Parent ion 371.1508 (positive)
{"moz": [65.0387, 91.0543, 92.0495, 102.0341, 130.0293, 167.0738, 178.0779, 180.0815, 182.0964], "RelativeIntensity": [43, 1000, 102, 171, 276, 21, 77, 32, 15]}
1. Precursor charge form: [M+H]+
2. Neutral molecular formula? C22H18N4O2
3. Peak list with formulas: 130.0293 C8H4NO+; 92.0495 C6H6N+; 91.0543 C7H7+
4. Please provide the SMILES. c1cccc2c(=O)n(Cc3ccccc3)nc(C(=O)NCc3ccccn3)c12
5. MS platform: Bruker timsTOF Pro 2
6. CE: 60 eV
7. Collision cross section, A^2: 191.6
